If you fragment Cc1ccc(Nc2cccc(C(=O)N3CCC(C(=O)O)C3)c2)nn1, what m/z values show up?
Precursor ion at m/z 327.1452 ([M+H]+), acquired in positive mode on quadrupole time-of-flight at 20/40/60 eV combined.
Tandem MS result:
mass	92.050	116.050	142.053	143.061	155.061	156.069	169.064	183.080	184.087	212.083	230.093	309.135	327.146
Relative	29	50	37	119	44	201	46	78	875	999	23	22	849
annotation	C6H6N+	C8H6N+	C9H6N2+	C9H7N2+	C10H7N2+	C10H8N2+	-	-	C11H10N3+	C12H10N3O+	-	C17H17N4O2+	C17H19N4O3+
CCS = 176.8
